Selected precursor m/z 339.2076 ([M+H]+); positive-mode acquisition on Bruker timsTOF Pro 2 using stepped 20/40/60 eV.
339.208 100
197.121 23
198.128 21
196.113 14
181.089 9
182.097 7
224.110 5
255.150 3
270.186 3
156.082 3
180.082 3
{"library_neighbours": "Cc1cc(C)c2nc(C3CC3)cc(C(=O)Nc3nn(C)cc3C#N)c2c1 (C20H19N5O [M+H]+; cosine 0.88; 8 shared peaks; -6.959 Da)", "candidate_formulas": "C14H26N8S (+0.6 ppm), C18H27FN2O3 (-0.7 ppm), C21H26N2O2 (+2.6 ppm), C18H30ClF3 (+4.5 ppm), C19H25F3N2 (+9.9 ppm); 30 CHNOPSFCl formulas within 10 ppm", "formula": "C21H26N2O2", "precursor_ion": "C21H27N2O2+", "smiles": "Cc1cc(C)c2nc(C3CC3)cc(C(=O)N(C)CC3CCCO3)c2c1"}
